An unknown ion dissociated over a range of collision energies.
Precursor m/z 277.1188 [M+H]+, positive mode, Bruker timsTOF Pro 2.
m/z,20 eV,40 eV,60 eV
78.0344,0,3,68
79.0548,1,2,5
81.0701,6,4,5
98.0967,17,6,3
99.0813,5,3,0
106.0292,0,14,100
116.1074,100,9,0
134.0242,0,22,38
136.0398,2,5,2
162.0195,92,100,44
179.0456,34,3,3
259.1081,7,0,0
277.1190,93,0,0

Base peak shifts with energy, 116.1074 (C6H14NO+) first, then 106.0292 (C6H4NO+) at the top of the ramp.
Formula: C14H16N2O4
Smiles: CC1(C)OCCC1NC(=O)c1ccc2oc(=O)[nH]c2c1
